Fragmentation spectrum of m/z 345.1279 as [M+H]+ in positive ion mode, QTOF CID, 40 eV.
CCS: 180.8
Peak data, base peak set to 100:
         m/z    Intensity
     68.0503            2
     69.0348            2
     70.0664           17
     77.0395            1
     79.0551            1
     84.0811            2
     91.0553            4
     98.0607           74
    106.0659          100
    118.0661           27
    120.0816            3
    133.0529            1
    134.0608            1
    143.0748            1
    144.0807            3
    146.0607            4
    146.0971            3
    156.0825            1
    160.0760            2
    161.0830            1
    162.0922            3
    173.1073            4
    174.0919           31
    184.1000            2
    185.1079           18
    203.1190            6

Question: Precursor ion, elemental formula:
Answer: C18H21N2O3S+
Question: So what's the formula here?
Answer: C18H20N2O3S
Question: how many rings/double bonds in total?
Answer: 10
Question: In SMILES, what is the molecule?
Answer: O=C(Nc1ccccc1CS(=O)(=O)c1ccccc1)C1CCNC1
